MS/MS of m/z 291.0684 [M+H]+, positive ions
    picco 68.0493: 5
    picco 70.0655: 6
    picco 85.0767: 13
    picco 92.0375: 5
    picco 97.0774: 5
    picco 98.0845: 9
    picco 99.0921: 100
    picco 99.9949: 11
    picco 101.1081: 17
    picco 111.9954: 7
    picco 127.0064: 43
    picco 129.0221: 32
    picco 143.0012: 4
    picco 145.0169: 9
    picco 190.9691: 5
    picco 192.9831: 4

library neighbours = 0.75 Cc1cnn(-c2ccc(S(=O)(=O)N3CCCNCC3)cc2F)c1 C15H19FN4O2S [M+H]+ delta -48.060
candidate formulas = C9H13F3O7 (-0.7 ppm), C10H15ClN4O2S (+2.4 ppm), C16H15FS2 (+4.1 ppm), C8H17ClFN2O4P (+4.4 ppm), C7H15FN2O7S (+9.4 ppm); 52 CHNOPSFCl formulas within 10 ppm
formula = C10H15ClN4O2S
smiles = Clc1cnc(N)c(S(=O)(=O)N2CCCNCC2)c1
name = 5-chloro-3-(1,4-diazepane-1-sulfonyl)pyridin-2-amine
instrument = Bruker timsTOF Pro 2
collision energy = 40 eV
ccs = 163.2
